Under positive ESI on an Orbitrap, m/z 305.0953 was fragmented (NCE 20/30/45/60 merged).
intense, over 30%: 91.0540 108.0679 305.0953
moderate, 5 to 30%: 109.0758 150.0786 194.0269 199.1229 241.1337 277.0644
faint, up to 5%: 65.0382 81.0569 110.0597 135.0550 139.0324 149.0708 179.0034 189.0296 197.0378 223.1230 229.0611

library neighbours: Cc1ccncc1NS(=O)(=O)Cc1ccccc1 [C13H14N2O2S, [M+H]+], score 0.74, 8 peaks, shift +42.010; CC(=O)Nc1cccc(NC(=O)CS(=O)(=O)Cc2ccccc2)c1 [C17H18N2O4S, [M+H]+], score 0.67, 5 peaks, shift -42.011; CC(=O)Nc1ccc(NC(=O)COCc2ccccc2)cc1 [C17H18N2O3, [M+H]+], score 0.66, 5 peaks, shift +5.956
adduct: [M+H]+
candidate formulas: C15H16N2O3S (-0.5 ppm), C7H18ClFN6O2S (-1.4 ppm), C10H16F4N2O2S (+3.8 ppm); 30 CHNOPSFCl formulas within 5 ppm
formula: C15H16N2O3S
fragments: 194.0269 C9H8NO2S+, 150.0786 C8H10N2O+, 149.0708 C8H9N2O+, 109.0758 C6H9N2+, 108.0679 C6H8N2+, 91.0540 C7H7+
groups: amide; sulfone; benzene ring; pyridine
smiles: Cc1ccnc(NC(=O)CS(=O)(=O)Cc2ccccc2)c1
